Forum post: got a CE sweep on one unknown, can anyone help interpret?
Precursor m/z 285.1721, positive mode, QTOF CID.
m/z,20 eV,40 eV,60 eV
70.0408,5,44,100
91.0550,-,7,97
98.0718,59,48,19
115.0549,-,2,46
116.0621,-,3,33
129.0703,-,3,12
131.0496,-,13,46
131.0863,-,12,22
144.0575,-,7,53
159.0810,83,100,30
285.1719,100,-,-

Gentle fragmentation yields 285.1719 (C16H21N4O+) as the main ion, while stronger fragmentation makes 70.0408 (C2H4N3+) the main ion.
By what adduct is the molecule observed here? [M+H]+
What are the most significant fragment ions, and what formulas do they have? 159.0810 C11H11O+, 131.0863 C10H11+, 131.0496 C9H7O+, 129.0703 C10H9+, 116.0621 C9H8+, 115.0549 C9H7+, 98.0718 C4H8N3+, 91.0550 C7H7+
Molecular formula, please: C16H20N4O
Translate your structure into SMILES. CCn1nncc1CNC(C)c1oc2ccccc2c1C
